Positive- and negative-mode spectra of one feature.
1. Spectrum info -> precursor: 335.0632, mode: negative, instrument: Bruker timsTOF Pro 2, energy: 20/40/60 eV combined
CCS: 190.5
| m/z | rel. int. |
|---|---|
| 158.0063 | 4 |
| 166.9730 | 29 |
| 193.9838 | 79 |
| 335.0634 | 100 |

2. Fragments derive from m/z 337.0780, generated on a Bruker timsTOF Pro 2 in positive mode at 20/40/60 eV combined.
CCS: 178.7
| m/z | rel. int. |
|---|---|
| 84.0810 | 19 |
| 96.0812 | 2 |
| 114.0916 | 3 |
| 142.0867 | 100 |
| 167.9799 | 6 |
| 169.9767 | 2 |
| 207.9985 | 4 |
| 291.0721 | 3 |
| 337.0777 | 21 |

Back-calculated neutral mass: 336.0705 from 335.0632 as [M-H]-, 336.0707 from 337.0780 as [M+H]+.
What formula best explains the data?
C16H17ClN2O2S
Key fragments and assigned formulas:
from the [M+H]+ precursor, 207.9985 C10H7ClNS+; 142.0867 C7H12NO2+; 84.0810 C5H10N+
Annotated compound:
1-{[4-(3-chlorophenyl)-1,3-thiazol-2-yl]methyl}-3-methylpyrrolidine-3-carboxylic acid
Putative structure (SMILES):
CC1(C(=O)O)CCN(Cc2nc(-c3cccc(Cl)c3)cs2)C1
